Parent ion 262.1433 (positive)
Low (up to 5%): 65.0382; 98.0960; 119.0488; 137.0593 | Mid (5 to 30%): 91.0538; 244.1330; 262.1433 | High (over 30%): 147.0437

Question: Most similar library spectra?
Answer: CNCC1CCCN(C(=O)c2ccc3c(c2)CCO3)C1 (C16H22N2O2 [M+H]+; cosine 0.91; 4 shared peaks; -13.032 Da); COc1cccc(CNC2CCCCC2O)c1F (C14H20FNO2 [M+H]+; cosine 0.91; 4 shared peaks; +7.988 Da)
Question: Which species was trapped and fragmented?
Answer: [M+H]+
Question: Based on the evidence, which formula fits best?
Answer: C15H19NO3
Question: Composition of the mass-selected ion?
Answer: C15H20NO3+
Question: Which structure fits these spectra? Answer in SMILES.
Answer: CC1(O)CCCN(C(=O)c2ccc3c(c2)CCO3)C1
Question: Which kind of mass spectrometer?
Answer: Orbitrap ID-X
Question: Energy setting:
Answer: stepped or merged NCE 20/30/60
